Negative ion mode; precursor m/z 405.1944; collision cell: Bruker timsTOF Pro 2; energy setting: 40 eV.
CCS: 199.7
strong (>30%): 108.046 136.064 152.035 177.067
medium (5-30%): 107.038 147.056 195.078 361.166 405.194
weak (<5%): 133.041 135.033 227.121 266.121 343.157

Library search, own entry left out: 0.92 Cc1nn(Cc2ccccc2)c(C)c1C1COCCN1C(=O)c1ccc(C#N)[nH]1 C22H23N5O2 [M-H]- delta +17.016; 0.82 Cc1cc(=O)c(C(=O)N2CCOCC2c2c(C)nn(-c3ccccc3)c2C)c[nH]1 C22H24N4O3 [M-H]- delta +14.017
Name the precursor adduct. [M-H]-
Which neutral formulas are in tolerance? C23H26N4O3 (+2.9 ppm), C20H36ClO4P (-5.7 ppm), C18H35ClN4S2 (+6.2 ppm), C16H31FN6OS2 (+7.9 ppm), C23H31FO3S (+9.6 ppm); 99 CHNOPSFCl formulas within 10 ppm
Write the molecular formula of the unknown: C23H26N4O3
Formula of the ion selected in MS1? C23H25N4O3-
Interpreted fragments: 177.067 C9H9N2O2-, 136.064 C7H8N2O-, 108.046 C6H6NO-
Unsaturation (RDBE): 13
Can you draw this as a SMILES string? C1(c2c(C)nn(Cc3ccccc3)c2C)COCCN1C(=O)c1c[nH]c(C)cc1=O
